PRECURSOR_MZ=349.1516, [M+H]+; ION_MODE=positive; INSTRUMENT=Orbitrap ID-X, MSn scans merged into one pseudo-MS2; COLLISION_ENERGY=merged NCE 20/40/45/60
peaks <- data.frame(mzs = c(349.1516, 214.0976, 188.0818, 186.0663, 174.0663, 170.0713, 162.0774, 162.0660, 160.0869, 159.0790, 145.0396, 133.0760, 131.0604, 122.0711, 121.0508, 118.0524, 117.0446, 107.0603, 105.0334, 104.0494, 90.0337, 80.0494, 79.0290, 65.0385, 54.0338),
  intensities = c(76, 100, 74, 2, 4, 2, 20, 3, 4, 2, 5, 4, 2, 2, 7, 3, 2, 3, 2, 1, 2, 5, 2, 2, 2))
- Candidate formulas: C9H17F5N8O (-0.6 ppm), C17H16N8O (-1.1 ppm), C14H25N2O6P (-2.0 ppm), C10H22F2N4O7 (-3.8 ppm), C14H17FN8O2 (-4.4 ppm); 30 CHNOPSFCl formulas within 5 ppm
- From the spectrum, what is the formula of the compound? C17H16N8O
- Rings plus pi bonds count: 14
- Please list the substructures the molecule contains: piperazine; furan
- Suggested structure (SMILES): c1coc(-c2ccc(N3CCN(c4ccc5nncn5n4)CC3)nn2)c1
